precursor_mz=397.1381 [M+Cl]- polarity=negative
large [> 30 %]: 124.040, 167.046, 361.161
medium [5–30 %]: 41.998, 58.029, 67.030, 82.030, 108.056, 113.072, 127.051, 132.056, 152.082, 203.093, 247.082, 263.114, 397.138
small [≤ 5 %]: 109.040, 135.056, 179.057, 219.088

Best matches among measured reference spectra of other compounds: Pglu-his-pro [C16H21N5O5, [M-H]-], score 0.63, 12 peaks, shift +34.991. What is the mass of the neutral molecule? 362.1703. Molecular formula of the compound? C16H22N6O4. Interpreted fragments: 361.161 C16H21N6O4-; 247.082 C11H11N4O3-; 203.093 C10H11N4O-; 132.056 C7H6N3-; 124.040 C6H6NO2-. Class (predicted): Amino acids, peptides, and analogues. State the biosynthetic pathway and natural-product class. Amino acids and Peptides / Small peptides / Tripeptides. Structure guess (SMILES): NC(=O)C1CCCN1C(=O)C(Cc1cnc[nH]1)NC(=O)C1CCC(=O)N1. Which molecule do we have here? protirelin. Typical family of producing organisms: Hominidae. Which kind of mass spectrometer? Orbitrap ID-X, MSn scans merged into one pseudo-MS2. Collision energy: NCE 15/20/40/60 merged.
